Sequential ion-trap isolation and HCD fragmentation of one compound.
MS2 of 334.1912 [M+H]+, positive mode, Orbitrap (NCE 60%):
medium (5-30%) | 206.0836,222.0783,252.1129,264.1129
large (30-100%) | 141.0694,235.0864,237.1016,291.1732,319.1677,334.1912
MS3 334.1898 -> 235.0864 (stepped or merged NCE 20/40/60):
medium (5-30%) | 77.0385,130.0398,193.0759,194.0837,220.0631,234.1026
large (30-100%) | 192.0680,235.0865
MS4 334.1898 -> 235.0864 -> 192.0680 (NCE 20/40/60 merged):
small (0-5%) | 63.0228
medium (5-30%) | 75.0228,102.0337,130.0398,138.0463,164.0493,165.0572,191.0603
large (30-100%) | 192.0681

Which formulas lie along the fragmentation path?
C21H24N3O+ -(C6H13N)-> C15H11N2O+ -(C2H3O)-> C13H8N2+
1. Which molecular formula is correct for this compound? C21H23N3O
2. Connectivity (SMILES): COc1ccc(-c2nc(N3CCCC(C)C3)c3ccccc3n2)cc1
